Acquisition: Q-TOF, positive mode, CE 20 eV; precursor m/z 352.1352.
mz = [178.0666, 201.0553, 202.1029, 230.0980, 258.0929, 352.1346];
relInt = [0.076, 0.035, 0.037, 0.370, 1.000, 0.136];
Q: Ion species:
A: [M+H]+
Q: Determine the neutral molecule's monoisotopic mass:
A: 351.1271
Q: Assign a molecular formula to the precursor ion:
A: C21H19FNO3+
Q: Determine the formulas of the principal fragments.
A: 258.0929 C15H13FNO2+; 230.0980 C14H13FNO+; 202.1029 C13H13FN+; 201.0553 C12H9O3+; 178.0666 C10H9FNO+
Q: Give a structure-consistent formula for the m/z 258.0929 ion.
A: C15H13FNO2+
Q: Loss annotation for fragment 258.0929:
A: C6H6O
Q: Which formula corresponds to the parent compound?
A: C21H18FNO3
Q: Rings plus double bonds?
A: 13
Q: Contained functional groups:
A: amide, benzene ring, furan, aryl fluoride
Q: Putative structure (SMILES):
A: O=C(c1occc1COc1ccccc1)N1CCCc2ccc(F)cc21
Q: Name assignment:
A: 7-fluoro-1-[3-(phenoxymethyl)furan-2-carbonyl]-1,2,3,4-tetrahydroquinoline
